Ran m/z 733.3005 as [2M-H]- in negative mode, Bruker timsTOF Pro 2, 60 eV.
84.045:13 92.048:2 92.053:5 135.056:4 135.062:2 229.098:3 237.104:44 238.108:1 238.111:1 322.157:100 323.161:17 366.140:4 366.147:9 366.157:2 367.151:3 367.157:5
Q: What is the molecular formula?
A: C20H21N3O4
Q: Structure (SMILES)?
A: Cc1ncc(C(=O)O)cc1C(=O)NCc1ccc(CN2CCCC2=O)cc1
Q: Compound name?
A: 6-methyl-5-[({4-[(2-oxopyrrolidin-1-yl)methyl]phenyl}methyl)carbamoyl]pyridine-3-carboxylic acid
